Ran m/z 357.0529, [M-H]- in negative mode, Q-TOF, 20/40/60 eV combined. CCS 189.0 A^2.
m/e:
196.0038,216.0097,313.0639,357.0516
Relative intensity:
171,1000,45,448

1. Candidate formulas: C15H13F3N2O3S (+0.8 ppm), C12H20ClO8P (+4.9 ppm), C13H13ClF2N6S (+6.4 ppm); 148 CHNOPSFCl formulas within 10 ppm
2. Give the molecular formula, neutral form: C15H13F3N2O3S
3. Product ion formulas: 313.0639 C14H12F3N2OS-; 216.0097 C9H5F3NS-; 196.0038 C9H4F2NS-
4. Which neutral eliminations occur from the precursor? CO2 (carbon dioxide) to 313.0639
5. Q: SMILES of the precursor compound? Cc1c(C(=O)N2CCC(C(=O)O)C2)sc2nc(C(F)(F)F)ccc12
